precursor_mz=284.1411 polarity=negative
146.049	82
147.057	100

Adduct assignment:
[M-H]-
Write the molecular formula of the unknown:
C16H19N3O2
Q: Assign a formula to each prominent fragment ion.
147.057 C8H7N2O-, 146.049 C8H6N2O-
Suggested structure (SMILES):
Cc1cccc2nc(NC3CCC(=O)NC3C3CC3)oc12
Which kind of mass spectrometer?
Bruker timsTOF Pro 2
Energy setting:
40 eV
CCS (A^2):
172.2
